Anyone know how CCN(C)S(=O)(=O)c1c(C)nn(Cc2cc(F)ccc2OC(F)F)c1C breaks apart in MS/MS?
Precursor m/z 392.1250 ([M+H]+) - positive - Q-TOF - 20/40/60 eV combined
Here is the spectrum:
127.036 100
392.126 72 [C16H21F3N3O3S+]
175.037 57 [C8H6F3O+]
109.045 26 [C7H6F+]
125.040 17 [C7H6FO+]
372.119 7 [C16H20F2N3O3S+]
101.020 6
248.087 5
CCS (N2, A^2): 182.7
